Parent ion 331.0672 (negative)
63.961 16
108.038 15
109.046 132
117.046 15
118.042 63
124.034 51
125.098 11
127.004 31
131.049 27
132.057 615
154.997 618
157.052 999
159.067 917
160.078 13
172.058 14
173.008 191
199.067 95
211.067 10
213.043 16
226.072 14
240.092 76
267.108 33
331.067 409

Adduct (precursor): [M-H]-. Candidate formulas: C15H13FN4O2S (+0.5 ppm), C14H12N4O6 (-3.6 ppm), C15H10F2N4O3 (+7.2 ppm); 88 CHNOPSFCl formulas within 10 ppm. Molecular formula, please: C15H13FN4O2S. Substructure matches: sulfonamide; benzene ring; pyridine; pyrazole; aryl fluoride. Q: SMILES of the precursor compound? Cc1ccc(F)cc1S(=O)(=O)Nc1cccnc1-n1cccn1. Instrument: Bruker timsTOF Pro 2. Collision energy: 40 eV. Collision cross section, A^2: 168.5.
